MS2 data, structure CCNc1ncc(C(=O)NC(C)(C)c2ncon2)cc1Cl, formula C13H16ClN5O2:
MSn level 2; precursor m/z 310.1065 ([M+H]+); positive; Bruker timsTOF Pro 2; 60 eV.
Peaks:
over 30% at m/z 155.001, 127.006, 99.996.
5 to 30% at m/z 183.033, 172.028, 129.022, 128.014, 111.996.
CCS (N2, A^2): 176.9
